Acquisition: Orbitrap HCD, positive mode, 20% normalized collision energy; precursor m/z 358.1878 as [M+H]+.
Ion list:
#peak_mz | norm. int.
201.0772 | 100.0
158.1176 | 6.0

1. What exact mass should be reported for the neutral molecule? 357.1801
2. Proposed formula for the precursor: C18H24N5O3+
3. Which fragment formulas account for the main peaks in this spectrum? 201.0772 C10H9N4O+; 158.1176 C8H16NO2+
4. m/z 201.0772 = C10H9N4O+
5. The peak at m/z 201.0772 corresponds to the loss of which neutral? C8H15NO2
6. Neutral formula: C18H23N5O3
7. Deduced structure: Cc1cc(NC(=O)N2CCOC3(CCCOC3)C2)n(-c2ccccn2)n1
